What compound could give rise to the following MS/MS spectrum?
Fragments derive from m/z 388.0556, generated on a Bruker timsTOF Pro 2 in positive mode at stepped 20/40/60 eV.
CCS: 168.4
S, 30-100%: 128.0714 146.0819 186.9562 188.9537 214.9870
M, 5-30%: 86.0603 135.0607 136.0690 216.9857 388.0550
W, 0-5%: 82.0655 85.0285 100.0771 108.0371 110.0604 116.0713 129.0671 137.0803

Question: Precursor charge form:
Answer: [M+H]+
Question: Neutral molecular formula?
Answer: C16H19BrFNO4
Question: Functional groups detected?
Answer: carboxylic acid; amide; benzene ring; morpholine; aryl fluoride; aryl bromide
Question: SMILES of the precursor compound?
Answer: CC(Cc1ccc(F)c(Br)c1)C(=O)N1CCOC(CC(=O)O)C1
